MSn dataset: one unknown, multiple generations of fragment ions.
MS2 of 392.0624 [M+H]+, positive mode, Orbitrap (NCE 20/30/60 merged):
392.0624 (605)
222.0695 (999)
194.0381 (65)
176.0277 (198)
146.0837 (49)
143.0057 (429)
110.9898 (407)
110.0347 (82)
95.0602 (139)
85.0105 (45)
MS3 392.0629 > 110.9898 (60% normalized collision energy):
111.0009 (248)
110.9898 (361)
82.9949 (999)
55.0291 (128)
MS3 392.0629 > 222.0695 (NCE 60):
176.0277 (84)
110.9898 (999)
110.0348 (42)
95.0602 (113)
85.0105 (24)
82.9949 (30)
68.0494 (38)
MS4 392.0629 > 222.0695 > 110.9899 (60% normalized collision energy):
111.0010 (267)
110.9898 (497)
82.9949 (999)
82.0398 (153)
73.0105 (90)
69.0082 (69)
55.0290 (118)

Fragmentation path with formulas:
C18H16ClFN3O2S+ -(C8H4ClFO)-> C10H12N3OS+
- Best-fit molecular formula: C18H15ClFN3O2S
- Proposed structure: O=C(Cc1c(F)cccc1Cl)N1CCC(c2noc(-c3ccsc3)n2)C1
